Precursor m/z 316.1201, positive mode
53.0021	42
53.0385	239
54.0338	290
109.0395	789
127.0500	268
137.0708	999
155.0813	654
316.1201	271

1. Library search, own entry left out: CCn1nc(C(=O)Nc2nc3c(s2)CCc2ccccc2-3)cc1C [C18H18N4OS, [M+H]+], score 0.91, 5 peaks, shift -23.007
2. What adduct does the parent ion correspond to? [M+H]+
3. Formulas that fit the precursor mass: C15H14FN5O2 (-1.0 ppm), C10H14F5N5O (+3.1 ppm), C12H20F3NO3S (+3.9 ppm), C10H23ClN3O4P (+4.3 ppm); 23 CHNOPSFCl formulas within 5 ppm
4. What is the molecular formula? C15H14FN5O2
5. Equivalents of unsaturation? 11
6. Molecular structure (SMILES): CCn1nc(C(=O)Nc2nnc(-c3ccc(F)cc3)o2)cc1C
7. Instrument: Orbitrap ID-X, MSn scans merged into one pseudo-MS2
8. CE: merged NCE 20/30/40/60
